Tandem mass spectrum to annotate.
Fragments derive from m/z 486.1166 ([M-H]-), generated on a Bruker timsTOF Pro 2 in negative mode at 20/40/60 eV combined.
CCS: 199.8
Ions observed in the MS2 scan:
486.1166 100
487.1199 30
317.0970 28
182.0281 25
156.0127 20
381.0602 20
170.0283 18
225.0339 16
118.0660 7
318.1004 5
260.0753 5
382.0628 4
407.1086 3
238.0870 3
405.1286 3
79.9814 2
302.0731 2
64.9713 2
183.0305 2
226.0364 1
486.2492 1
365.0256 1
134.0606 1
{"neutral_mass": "487.1236", "formula": "C23H25N3O5S2", "smiles": "Cc1ccc(S(=O)(=O)NCc2ccccc2)cc1C(=O)NC(C)c1ccc(S(N)(=O)=O)cc1"}
